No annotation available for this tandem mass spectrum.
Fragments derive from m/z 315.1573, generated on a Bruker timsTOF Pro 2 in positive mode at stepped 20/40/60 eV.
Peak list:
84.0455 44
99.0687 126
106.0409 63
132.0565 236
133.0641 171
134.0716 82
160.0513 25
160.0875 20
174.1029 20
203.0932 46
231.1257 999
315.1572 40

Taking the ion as [M+H]+, the neutral mass is 315.1573 - 1.0073 = 314.1500 Da.
Formula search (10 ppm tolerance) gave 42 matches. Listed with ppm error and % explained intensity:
C12H19FN6O3 -0.8 ppm, 97%
C15H18N6O2 +2.9 ppm, 100%
C15H26N2OS2 +4.4 ppm, 99%
Rather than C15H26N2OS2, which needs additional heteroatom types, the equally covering C15H18N6O2 is selected (+2.9 ppm, RDBE 10).
Fragments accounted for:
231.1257 C12H15N4O+, loss of C3H4N2O
203.0932 C10H11N4O+, loss of C5H8N2O
134.0716 C7H8N3+, loss of C8H11N3O2
132.0565 C7H6N3+, loss of C8H13N3O2
106.0409 C5H4N3+, loss of C10H15N3O2
84.0455 C4H6NO+, loss of C11H13N5O
Here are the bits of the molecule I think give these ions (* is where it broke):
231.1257 *C1C(C)OCCN1Cc1cn2cccnc2n1
134.0716 *Cc1cn2cccnc2n1
132.0565 *Cc1cn2cccnc2n1
With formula C15H18N6O2, the structure that explains the spectrum is Cc1noc(C2C(C)OCCN2Cc2cn3cccnc3n2)n1.
